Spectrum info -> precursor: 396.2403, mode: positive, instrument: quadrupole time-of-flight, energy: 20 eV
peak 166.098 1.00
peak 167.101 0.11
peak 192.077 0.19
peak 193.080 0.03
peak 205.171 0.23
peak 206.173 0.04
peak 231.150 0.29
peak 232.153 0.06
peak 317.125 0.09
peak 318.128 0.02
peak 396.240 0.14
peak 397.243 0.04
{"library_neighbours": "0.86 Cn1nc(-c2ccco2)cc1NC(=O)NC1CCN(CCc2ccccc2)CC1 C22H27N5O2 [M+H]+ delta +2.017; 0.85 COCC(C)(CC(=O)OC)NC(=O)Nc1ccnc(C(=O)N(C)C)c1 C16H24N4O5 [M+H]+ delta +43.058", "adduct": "[M+H]+", "candidate_formulas": "C17H32F3N5S (-0.1 ppm), C22H29N5O2 (+2.3 ppm), C21H33NO6 (+5.7 ppm); 37 CHNOPSFCl formulas within 10 ppm", "formula": "C22H29N5O2", "rdbe": "11", "smiles": "CN(C)C(=O)c1cc(NC(=O)NCC2CCCN(Cc3ccccc3)C2)ccn1"}
